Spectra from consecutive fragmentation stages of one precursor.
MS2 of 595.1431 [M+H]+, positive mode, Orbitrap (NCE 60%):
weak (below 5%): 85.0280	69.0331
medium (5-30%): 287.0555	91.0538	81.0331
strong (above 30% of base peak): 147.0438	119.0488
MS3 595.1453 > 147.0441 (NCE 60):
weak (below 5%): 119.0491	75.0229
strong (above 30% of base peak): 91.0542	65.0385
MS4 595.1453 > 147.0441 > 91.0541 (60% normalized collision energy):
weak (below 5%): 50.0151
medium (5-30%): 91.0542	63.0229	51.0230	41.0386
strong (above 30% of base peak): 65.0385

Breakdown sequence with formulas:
C30H27O13+ -(C21H20O11)-> C9H7O2+ -(C2O2)-> C7H7+
Q: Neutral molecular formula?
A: C30H26O13
Q: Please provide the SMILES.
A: O=C(C=Cc1ccc(O)cc1)OCC1OC(Oc2c(-c3ccc(O)cc3)oc3cc(O)cc(O)c3c2=O)C(O)C(O)C1O
Q: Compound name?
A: Tiliroside
Q: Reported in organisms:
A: Quercus ilex, Phlomoides spectabilis, Pteridium aquilinum, Platanus orientalis and others
